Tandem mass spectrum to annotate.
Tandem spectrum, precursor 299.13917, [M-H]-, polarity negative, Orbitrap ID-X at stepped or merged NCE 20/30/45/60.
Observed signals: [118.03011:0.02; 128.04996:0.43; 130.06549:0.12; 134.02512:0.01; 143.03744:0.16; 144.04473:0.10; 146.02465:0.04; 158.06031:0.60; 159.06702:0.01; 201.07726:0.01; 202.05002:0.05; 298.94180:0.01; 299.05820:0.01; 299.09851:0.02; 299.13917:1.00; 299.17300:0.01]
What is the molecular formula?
C17H20N2O3
Structure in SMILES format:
COc1ccc2nccc(C(=O)NCC3CCOCC3)c2c1
